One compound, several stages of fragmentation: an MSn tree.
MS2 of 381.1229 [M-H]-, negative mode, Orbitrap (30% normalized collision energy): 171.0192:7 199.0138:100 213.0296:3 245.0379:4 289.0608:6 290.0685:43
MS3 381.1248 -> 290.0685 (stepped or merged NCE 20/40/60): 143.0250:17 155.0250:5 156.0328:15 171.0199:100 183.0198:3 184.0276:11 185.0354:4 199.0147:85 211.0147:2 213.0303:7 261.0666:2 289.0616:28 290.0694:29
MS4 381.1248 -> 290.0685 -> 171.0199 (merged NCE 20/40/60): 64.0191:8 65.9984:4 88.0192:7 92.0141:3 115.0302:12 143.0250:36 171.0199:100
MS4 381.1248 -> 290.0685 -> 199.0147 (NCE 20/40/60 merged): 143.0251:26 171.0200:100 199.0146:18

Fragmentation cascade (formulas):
C24H17N2O3- -(C7H7)-> C17H10N2O3- -(C8H7O)-> C9H3N2O2-
C24H17N2O3- -(C7H7)-> C17H10N2O3- -(C7H7)-> C10H3N2O3-
FORMULA: C24H18N2O3
SMILES: N#Cc1c[nH]c2cc(OCc3ccccc3)c(OCc3ccccc3)cc2c1=O
NAME: 6,7-bis(benzyloxy)-4-oxo-1,4-dihydroquinoline-3-carbonitrile
